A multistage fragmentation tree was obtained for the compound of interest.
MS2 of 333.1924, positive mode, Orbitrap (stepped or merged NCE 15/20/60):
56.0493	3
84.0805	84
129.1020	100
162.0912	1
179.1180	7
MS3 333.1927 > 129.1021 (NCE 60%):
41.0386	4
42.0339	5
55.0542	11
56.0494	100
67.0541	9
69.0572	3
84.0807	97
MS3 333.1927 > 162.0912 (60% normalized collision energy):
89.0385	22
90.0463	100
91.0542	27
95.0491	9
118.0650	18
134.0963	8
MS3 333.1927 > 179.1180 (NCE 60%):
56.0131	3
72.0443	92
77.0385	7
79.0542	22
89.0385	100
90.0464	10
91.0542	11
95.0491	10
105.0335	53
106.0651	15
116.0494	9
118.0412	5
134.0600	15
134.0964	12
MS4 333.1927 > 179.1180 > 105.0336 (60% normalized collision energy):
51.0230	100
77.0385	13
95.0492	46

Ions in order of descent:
C17H25N4O3+ -(C11H12N2O2)-> C6H13N2O+
C17H25N4O3+ -(C7H13N3O2)-> C10H12NO+
C17H25N4O3+ -(C7H10N2O2)-> C10H15N2O+ -(C3H10N2)-> C7H5O+
What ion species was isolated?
[M+H]+
What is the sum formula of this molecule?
C17H24N4O3
Enter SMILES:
CN(C)C(=O)c1ccc(CNC(=O)NC2CCCCNC2=O)cc1
